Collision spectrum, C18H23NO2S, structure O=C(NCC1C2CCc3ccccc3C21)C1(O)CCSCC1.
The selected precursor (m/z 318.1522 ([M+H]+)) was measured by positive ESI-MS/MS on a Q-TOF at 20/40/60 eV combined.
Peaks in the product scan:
INTERMEDIATE: 128.0622 [C10H8+]; 129.0375 [C6H9OS+]; 142.0781 [C11H10+]; 155.0861 [C12H11+]; 300.1422 [C18H22NOS+] | DOMINANT: 115.0548 [C9H7+]; 117.0374 [C5H9OS+]; 129.0704 [C10H9+]; 157.1017 [C12H13+]; 174.1281 [C12H16N+]; 186.1283 [C13H16N+]; 318.1530 [C18H24NO2S+]
Ion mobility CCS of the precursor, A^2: 173.4
